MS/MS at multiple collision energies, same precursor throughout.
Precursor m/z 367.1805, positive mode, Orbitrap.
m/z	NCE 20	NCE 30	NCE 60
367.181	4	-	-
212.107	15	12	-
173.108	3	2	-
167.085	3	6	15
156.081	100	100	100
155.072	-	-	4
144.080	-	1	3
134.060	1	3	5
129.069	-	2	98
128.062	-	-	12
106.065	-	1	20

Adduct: [M+H]+
Fragments: 212.107 C14H14NO+; 167.085 C13H11+; 156.081 C11H10N+; 129.069 C10H9+; 128.062 C10H8+; 106.065 C7H8N+
Formula: C25H22N2O
Smiles: O=C(C(c1ccccc1)c1ccccc1)N1CCc2[nH]c3ccccc3c2C1
